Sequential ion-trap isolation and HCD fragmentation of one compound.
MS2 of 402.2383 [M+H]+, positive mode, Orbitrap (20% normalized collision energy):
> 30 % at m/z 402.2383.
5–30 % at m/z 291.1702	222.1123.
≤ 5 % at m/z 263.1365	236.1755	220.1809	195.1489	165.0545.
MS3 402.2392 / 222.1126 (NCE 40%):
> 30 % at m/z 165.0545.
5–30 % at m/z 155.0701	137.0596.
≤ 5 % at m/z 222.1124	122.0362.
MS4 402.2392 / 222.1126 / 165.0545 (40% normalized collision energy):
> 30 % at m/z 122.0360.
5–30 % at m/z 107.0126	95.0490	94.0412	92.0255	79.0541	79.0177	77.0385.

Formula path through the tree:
C22H32N3O4+, minus C10H16N2O gives C12H16NO3+, minus C3H7N gives C9H9O3+
{"formula": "C22H31N3O4", "smiles": "COc1cc(OC)cc(C(=O)N2CCCN(C3CCN(CC4CC4)C3=O)CC2)c1", "name": "1-(CYCLOPROPYLMETHYL)-3-[4-(3,5-DIMETHOXYBENZOYL)-1,4-DIAZEPAN-1-YL]PYRROLIDIN-2-ONE"}
